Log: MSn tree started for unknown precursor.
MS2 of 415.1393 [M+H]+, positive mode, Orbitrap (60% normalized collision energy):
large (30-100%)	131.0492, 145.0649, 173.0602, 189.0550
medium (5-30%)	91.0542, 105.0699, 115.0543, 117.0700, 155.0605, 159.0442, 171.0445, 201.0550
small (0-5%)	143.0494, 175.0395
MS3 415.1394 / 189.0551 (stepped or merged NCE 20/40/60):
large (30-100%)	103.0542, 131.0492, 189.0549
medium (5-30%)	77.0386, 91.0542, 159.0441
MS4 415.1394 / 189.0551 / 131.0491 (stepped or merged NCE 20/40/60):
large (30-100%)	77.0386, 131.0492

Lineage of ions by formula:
C22H23O8+, minus C11H14O5 gives C11H9O3+, minus C2H2O2 gives C9H7O+
1. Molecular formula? C22H22O8
2. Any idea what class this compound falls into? Lignans, neolignans and related compounds > Lignan lactones
3. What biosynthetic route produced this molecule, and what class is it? Shikimates and Phenylpropanoids > Lignans > Arylnaphthalene and aryltetralin lignans
4. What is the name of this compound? beta-Peltatin
5. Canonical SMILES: COc1cc(C2c3cc4c(c(O)c3CC3COC(=O)C32)OCO4)cc(OC)c1OC
